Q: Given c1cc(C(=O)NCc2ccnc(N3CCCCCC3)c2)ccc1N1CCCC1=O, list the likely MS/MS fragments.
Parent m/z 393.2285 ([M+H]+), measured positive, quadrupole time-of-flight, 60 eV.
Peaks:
# +++ (> 30 %)
188.0711
# ++ (5–30 %)
107.0608; 160.0764; 162.0925
# + (≤ 5 %)
80.0499; 92.0500; 120.0446; 132.0450; 132.0745; 133.0759; 189.1387; 205.1575; 311.1505; 323.1507; 335.1510
Ion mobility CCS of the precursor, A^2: 208.0
